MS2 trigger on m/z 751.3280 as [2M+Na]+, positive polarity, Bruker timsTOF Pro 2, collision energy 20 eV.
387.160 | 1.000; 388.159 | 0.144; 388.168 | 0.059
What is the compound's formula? C21H21FN4O
